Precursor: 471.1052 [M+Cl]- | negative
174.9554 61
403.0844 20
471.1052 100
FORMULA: C21H29BrN2O3
INSTRUMENT: Orbitrap ID-X
COLLISION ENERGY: NCE 15%
